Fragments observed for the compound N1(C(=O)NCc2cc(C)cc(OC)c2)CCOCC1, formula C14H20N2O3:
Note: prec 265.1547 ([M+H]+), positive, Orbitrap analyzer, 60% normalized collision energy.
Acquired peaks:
42.0337:68 44.0493:60 45.0333:21 70.0284:178 70.0648:225 79.0539:293 88.0754:380 91.0539:158 92.0617:52 95.0488:96 103.0539:149 105.0695:312 114.0547:67 120.0567:43 135.0801:999
